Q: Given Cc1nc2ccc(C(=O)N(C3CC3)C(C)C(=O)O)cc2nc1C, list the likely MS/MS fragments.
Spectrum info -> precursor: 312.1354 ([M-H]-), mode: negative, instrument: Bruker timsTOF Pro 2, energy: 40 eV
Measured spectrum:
Tall (over 30%)	199.0887, 157.0772 [C10H9N2-]
Medium (5 to 30%)	266.1301 [C16H16N3O-], 238.0984 [C14H12N3O-], 213.1037 [C13H13N2O-], 210.1030 [C13H12N3-], 185.1074, 171.0924
